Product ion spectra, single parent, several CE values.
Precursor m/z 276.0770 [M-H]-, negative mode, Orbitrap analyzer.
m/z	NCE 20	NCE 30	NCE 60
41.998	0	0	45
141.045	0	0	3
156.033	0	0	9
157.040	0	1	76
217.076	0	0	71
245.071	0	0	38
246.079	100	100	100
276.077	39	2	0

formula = C16H11N3O2
class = Hydroxyindoles
smiles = O=Nc1c(-c2c(O)[nH]c3ccccc23)[nH]c2ccccc12
name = INDIRUBIN-3'-MONOXIME
